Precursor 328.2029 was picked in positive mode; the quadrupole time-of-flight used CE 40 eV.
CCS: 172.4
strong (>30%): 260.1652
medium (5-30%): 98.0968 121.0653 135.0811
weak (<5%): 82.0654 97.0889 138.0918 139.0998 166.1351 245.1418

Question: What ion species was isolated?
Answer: [M+H]+
Question: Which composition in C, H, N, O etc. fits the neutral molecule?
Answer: C19H25N3O2
Question: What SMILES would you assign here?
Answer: COc1cccc(CCC(=O)N2CCCCC2Cn2cccn2)c1
